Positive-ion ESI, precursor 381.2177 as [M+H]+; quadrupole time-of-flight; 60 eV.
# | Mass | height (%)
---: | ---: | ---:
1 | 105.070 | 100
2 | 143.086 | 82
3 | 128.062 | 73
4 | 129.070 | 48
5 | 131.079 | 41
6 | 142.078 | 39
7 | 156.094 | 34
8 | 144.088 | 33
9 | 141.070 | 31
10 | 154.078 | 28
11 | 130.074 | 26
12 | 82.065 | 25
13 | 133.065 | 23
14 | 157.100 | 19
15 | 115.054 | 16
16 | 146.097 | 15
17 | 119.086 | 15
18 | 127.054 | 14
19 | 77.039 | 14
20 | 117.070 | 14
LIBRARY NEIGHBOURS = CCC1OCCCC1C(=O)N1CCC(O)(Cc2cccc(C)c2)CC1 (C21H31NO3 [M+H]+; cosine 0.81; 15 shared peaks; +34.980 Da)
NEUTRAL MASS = 380.2100
FORMULA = C23H28N2O3
PRECURSOR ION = C23H29N2O3+
NAME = N-[(2,3-dihydro-1-benzofuran-3-yl)methyl]-4-hydroxy-4-[(3-methylphenyl)methyl]piperidine-1-carboxamide
SMILES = C1CC(O)(Cc2cccc(C)c2)CCN1C(=O)NCC1COc2ccccc21
